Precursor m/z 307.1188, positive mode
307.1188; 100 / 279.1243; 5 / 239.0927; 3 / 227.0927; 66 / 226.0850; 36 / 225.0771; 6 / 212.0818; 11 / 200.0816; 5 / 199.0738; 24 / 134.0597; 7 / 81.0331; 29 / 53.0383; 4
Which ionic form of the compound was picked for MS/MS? [M+H]+. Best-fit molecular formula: C17H14N4O2. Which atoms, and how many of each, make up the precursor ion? C17H15N4O2+. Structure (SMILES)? c1nc2ccc(NCc3ccco3)nn2c1-c1ccc(O)cc1. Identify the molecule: IRAK inhibitor 2. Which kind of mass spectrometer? Orbitrap ID-X. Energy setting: stepped or merged NCE 20/45/60.
